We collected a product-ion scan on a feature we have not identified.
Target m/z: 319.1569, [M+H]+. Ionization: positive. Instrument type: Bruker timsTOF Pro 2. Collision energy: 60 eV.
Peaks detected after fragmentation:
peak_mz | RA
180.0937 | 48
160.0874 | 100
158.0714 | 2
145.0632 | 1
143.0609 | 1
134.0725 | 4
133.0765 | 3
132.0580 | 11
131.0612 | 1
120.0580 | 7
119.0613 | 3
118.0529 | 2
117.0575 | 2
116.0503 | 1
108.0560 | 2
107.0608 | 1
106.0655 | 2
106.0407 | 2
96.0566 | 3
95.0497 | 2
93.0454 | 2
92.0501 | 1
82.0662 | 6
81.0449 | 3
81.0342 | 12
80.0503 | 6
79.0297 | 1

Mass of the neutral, [M+H]+ basis: 319.1569 - 1.0073 = 318.1496 Da
Mass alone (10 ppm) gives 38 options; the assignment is C16H19FN4O2, error +1.3 ppm, RDBE 9.
Formulas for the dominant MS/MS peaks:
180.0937 C9H11FN3+, loss of C7H9NO2
160.0874 C9H10N3+, loss of C7H10FNO2
133.0765 C8H9N2+, loss of C8H11FN2O2
82.0662 C5H8N+, loss of C11H12FN3O2
81.0449 C4H5N2+, loss of C12H15FN2O2
Our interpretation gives N-{[(2S,4S)-4-fluoro-1-(pyridazin-3-yl)pyrrolidin-2-yl]methyl}-3-(furan-2-yl)propanamide (C16H19FN4O2): O=C(CCc1ccco1)NCC1CC(F)CN1c1cccnn1
